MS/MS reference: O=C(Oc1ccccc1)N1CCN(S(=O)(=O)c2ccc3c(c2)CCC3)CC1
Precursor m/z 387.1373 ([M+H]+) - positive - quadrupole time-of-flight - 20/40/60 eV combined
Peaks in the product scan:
Abundant [above 30% of base peak] at m/z 115.054; 117.070; 293.096.
Less abundant [5-30%] at m/z 91.054; 145.074; 181.032; 295.094.
Low abundance [below 5%] at m/z 113.071; 165.037.
Ion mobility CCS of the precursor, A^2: 192.4
